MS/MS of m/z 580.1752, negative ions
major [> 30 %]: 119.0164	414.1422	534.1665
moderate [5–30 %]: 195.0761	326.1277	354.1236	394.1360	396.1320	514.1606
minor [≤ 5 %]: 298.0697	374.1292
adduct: [M+HCOO]-
neutral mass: 535.1764
candidate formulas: C23H29F4N3O5S (+1.1 ppm), C19H36F6NO3PS2 (-1.6 ppm), C25H26F4N5O2P (+1.8 ppm), C29H30NO7P (+1.9 ppm); 224 CHNOPSFCl formulas within 5 ppm
formula: C23H29F4N3O5S
smiles: CCC(NC(=O)C(CS(=O)(=O)CC1CC1)NC(c1ccc(F)cc1)C(F)(F)F)C(=O)C(=O)NC1CC1
instrument: Orbitrap ID-X
collision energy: NCE 15%
